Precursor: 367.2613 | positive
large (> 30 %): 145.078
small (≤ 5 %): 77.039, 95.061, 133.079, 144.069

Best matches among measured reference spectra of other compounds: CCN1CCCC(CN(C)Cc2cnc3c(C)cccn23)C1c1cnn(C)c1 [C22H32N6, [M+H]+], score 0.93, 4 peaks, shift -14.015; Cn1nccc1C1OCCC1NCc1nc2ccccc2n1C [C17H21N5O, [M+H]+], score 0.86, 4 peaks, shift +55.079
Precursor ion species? [M+H]+
Formula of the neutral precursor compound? C21H30N6
Ion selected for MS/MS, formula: C21H31N6+
Report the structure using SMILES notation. C1CCC(CN(C)Cc2cnc3c(C)cccn23)C(c2cnn(C)c2)N1C
Instrument: Bruker timsTOF Pro 2
Collision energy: 40 eV
Collision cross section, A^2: 183.6
